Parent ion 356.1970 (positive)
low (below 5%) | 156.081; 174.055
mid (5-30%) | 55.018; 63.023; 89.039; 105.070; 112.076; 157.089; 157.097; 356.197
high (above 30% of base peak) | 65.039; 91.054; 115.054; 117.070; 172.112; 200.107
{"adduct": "[M+H]+", "formula": "C20H25N3O3", "fragments": "117.070 C9H9+; 115.054 C9H7+; 91.054 C7H7+", "smiles": "CC1(C(=O)NC2CC(=O)N(C3CC3c3ccccc3)C2)CCC(=O)NC1", "instrument": "Orbitrap ID-X, MSn scans merged into one pseudo-MS2", "collision_energy": "merged NCE 20/30/40/60"}
